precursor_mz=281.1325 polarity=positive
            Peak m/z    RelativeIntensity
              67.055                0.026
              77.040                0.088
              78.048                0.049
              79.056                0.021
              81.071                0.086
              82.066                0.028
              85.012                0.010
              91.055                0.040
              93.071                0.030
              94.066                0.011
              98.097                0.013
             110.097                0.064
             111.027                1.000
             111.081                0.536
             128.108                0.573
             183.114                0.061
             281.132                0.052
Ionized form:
[M+H]+
Monoisotopic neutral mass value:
280.1245
Assigned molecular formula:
C14H20N2O2S
Deduced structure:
c1(C)csc(CNC(=O)NC2CC23CCOCC3)c1
What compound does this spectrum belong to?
1-[(4-methylthiophen-2-yl)methyl]-3-{6-oxaspiro[2.5]octan-1-yl}urea
Instrument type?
Bruker timsTOF Pro 2
Which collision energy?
stepped 20/40/60 eV
Collision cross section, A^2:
162.2
